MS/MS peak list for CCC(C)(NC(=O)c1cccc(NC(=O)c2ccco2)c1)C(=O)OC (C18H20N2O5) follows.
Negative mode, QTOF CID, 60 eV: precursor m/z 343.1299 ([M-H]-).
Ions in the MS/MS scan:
above 30% of base peak: 67.019 [C4H3O-], 118.030 [C7H4NO-], 160.040 | 5-30%: 117.024 [C7H3NO-], 143.024 [C8H3N2O-], 159.056, 174.056 [C10H8NO2-], 185.047, 185.052 | below 5%: 135.056 [C7H7N2O-], 170.048, 187.046, 189.104 [C11H13N2O-], 215.090
